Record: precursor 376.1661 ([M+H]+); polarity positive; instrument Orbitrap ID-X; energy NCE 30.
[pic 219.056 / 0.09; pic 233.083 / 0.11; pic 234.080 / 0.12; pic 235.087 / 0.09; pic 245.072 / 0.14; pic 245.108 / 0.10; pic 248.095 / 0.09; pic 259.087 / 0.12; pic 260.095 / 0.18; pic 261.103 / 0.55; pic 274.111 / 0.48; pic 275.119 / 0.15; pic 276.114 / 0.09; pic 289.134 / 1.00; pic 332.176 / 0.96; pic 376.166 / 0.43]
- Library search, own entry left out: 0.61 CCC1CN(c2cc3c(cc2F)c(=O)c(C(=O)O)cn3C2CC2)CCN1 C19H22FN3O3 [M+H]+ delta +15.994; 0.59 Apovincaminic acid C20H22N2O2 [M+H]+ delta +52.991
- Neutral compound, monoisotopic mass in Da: 375.1594
- Which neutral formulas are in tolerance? C16H27Cl2N5O (-1.2 ppm), C19H22FN3O4 (-1.6 ppm), C17H21F4N3O2 (+4.9 ppm); 43 CHNOPSFCl formulas within 5 ppm
- Assigned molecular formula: C19H22FN3O4
- Peak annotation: 332.176 C18H23FN3O2+, 289.134 C16H18FN2O2+, 274.111 C15H15FN2O2+
- Structural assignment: COc1c(N2CCNC(C)C2)c(F)cc2c(=O)c(C(=O)O)cn(C3CC3)c12
- Give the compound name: Gatifloxacin
